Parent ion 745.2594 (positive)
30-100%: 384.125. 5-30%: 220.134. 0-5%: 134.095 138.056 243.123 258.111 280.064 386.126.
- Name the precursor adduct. [2M+Na]+
- Chemical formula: C19H23NO4S
- Which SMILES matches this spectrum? CN(C(=O)c1occc1CS(=O)(=O)c1ccccc1)C1CCCCC1
- MS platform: Bruker timsTOF Pro 2
- CE: 60 eV
- CCS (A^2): 269.0
